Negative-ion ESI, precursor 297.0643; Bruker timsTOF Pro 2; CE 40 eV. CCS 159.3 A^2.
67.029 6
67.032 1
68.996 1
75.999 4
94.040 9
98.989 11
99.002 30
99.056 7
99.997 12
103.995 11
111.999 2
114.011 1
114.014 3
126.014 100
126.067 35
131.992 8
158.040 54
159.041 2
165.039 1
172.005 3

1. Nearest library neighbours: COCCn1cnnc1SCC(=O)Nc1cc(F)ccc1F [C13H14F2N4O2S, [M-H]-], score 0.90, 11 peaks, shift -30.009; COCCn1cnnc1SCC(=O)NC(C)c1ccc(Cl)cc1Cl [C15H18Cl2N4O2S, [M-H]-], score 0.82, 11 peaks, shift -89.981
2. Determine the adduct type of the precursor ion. [M-H]-
3. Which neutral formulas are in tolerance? C7H7F5N8 (+0.6 ppm), C9H13F3N4O2S (+1.5 ppm), C10H15FO9 (+5.3 ppm); 52 CHNOPSFCl formulas within 10 ppm
4. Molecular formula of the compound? C9H13F3N4O2S
5. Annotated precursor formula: C9H12F3N4O2S-
6. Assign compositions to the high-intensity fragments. 158.040 C5H8N3OS-, 131.992 C4H3FNOS-, 126.067 C5H8N3O-, 103.995 C3F2NO-, 99.997 C2H2N3S-, 99.002 C3H3N2S-, 94.040 C4H4N3-, 67.029 C3H3N2-
7. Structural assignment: c1nnc(SCC(=O)NCC(F)(F)F)n1CCOC
